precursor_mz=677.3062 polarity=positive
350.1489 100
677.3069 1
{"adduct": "[2M+Na]+", "formula": "C18H21N3O3", "rdbe": "10", "instrument": "Bruker timsTOF Pro 2", "collision_energy": "stepped 20/40/60 eV", "ccs": "251.7"}
